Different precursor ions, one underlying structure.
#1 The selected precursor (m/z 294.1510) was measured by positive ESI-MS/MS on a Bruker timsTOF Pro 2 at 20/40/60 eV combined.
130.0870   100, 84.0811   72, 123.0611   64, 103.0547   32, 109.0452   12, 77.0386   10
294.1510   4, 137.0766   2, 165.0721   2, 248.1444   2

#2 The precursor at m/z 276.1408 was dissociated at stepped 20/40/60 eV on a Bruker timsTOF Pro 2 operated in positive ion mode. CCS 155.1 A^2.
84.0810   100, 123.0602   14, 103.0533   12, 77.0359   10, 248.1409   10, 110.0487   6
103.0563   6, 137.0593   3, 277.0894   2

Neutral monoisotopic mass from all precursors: 293.1437 from 294.1510 as [M+H]+, 293.1441 from 276.1408 as [M+H-H2O]+.
{"formula": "C16H20FNO3", "fragments": "from the [M+H]+ precursor, 130.0870 C6H12NO2+; 123.0611 C8H8F+; 109.0452 C7H6F+; 103.0547 C8H7+; 84.0811 C5H10N+", "name": "1-[3-(2-fluorophenyl)butanoyl]piperidine-2-carboxylic acid", "smiles": "CC(CC(=O)N1CCCCC1C(=O)O)c1ccccc1F"}
